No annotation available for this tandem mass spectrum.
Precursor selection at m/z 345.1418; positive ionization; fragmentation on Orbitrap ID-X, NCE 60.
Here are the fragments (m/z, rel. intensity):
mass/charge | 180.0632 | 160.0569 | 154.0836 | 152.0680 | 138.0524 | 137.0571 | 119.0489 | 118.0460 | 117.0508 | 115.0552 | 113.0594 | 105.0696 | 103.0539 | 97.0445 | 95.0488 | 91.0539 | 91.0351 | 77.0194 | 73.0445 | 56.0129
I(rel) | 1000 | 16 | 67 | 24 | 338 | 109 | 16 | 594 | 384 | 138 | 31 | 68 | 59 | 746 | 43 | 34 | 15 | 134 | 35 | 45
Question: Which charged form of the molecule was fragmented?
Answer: [M+H]+
Question: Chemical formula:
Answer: C16H19F3N2O3
Question: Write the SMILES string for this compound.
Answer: O=C(O)C(CNC(=O)N1CCC(C(F)(F)F)CC1)c1ccccc1
